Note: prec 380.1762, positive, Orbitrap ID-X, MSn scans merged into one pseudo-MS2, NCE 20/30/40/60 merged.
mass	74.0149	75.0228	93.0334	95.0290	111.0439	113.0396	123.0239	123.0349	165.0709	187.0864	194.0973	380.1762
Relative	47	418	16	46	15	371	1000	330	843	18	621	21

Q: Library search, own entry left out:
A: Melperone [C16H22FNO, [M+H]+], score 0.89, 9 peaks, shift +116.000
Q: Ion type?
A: [M+H]+
Q: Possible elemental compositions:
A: C22H22FN3O2 (-1.8 ppm), C16H30ClN3O3S (-1.9 ppm), C18H31Cl2NO3 (+2.2 ppm); 37 CHNOPSFCl formulas within 5 ppm
Q: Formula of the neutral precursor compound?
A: C22H22FN3O2
Q: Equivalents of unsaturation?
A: 13
Q: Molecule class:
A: Carbonyl compounds
Q: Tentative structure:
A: O=C(CCCN1CC=C(n2c(=O)[nH]c3ccccc32)CC1)c1ccc(F)cc1
Q: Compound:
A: droperidol
